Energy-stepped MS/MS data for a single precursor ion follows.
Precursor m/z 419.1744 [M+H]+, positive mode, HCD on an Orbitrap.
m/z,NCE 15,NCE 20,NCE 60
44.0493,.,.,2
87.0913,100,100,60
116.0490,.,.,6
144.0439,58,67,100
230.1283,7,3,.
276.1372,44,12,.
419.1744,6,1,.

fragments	276.1372 C11H22N3O3S+, 87.0913 C4H11N2+
formula	C20H26N4O4S
smiles	COC(=O)C(CCSC)NC(=O)N1CCN(C(=O)c2c[nH]c3ccccc23)CC1
